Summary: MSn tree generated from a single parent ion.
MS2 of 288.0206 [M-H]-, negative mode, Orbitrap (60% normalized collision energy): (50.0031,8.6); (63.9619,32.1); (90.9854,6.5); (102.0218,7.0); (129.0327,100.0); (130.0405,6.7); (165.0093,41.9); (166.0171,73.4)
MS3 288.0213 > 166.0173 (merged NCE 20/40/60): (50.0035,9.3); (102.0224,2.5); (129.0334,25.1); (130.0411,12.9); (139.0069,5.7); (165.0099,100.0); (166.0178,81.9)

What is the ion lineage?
C10H11ClN3O3S- -(C3H6O3S)-> C7H5ClN3-
1. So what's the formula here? C10H12ClN3O3S
2. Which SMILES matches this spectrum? COCCS(=O)(=O)Nc1ccc2[nH]ncc2c1Cl
3. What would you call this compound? N-(4-chloro-1H-indazol-5-yl)-2-methoxyethane-1-sulfonamide
